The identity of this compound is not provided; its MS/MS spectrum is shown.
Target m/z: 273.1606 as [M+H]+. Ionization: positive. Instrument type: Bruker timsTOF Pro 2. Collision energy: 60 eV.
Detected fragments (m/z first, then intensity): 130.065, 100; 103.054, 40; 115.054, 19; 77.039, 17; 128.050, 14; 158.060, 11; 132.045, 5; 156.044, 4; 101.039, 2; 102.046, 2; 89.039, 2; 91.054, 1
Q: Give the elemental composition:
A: C16H20N2O2
Q: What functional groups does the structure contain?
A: phenol; secondary amine; benzene ring; pyridine
Q: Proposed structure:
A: Oc1nc2ccccc2cc1CNCCC1CCCO1
